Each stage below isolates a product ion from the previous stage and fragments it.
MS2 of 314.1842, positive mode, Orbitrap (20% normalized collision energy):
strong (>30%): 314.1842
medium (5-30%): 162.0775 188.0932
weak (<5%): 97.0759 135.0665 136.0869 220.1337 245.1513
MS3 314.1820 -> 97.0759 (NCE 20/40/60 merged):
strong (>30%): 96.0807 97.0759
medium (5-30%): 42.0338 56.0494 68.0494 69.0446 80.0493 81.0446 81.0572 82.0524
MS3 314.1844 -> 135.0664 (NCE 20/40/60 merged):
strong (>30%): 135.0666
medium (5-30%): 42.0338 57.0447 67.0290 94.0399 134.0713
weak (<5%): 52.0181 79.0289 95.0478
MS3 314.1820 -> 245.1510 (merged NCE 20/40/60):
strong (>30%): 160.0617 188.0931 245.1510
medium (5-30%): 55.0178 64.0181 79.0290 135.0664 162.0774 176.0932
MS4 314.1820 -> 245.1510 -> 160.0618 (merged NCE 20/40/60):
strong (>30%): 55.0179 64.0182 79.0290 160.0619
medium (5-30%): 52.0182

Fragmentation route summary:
C14H20N9+ -(C9H11N7)-> C5H9N2+
C14H20N9+ -(C8H13N5)-> C6H7N4+
C14H20N9+ -(C2H3N3)-> C12H17N6+ -(C5H11N)-> C7H6N5+
Adduct	[M+H]+
Formula	C14H19N9
Smiles	Cc1nnc2ccc(N3CC(N(C)CCn4ccnn4)C3)nn12
